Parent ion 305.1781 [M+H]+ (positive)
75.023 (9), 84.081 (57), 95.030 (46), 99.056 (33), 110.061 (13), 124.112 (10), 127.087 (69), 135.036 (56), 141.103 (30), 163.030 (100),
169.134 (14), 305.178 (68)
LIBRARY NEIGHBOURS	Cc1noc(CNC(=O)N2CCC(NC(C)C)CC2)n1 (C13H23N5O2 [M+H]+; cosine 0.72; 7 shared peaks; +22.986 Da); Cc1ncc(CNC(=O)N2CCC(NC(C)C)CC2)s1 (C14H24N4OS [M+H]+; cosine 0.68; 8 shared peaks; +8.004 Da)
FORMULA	C16H21FN4O
PRECURSOR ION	C16H22FN4O+
SMILES	CC(C)NC1CCN(c2nc(-c3ccc(F)cc3)no2)CC1
INSTRUMENT	Bruker timsTOF Pro 2
COLLISION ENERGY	stepped 20/40/60 eV
CCS	174.1
